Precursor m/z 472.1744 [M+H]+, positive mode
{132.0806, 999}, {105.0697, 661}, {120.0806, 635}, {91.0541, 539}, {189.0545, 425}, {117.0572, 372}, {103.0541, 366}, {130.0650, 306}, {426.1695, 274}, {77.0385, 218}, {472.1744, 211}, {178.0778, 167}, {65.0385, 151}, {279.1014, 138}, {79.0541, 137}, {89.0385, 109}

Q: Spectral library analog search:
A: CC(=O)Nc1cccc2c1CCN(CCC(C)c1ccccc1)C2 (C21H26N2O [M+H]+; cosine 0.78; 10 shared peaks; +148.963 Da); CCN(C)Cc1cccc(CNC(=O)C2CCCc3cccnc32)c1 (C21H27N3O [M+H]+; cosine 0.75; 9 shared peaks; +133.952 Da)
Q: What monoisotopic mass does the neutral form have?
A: 471.1682
Q: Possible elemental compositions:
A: C13H32ClFN5O8P (+2.2 ppm), C28H25NO6 (-2.3 ppm), C17H34F4NO3PS2 (+3.7 ppm); 128 CHNOPSFCl formulas within 5 ppm
Q: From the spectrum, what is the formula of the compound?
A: C28H25NO6
Q: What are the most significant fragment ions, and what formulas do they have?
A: 132.0806 C9H10N+; 120.0806 C8H10N+; 105.0697 C8H9+
Q: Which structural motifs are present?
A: carboxylic acid, amide, benzene ring
Q: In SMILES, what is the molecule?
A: Cc1c(Cc2ccccc2)c(=O)oc2cc(OCC(=O)NC(Cc3ccccc3)C(=O)O)ccc12
Q: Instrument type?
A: Orbitrap ID-X, MSn scans merged into one pseudo-MS2
Q: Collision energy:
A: merged NCE 20/30/40/60
